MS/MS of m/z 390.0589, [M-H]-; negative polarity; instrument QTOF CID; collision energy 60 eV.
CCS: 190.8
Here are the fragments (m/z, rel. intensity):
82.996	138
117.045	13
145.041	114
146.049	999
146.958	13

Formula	C17H17N3O4S2
Smiles	Cc1cc(-c2noc(C3CCCN3S(=O)(=O)c3cccs3)n2)ccc1O
